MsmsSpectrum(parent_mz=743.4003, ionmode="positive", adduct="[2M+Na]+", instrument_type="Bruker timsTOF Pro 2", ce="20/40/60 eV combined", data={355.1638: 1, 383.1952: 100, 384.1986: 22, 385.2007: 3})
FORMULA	C20H28N2O4
SMILES	C1(C(=O)Nc2cccc(CNC(=O)C3(CCOC)CCC3)c2)CCCO1
NAME	N-[3-({[1-(2-methoxyethyl)cyclobutyl]formamido}methyl)phenyl]oxolane-2-carboxamide
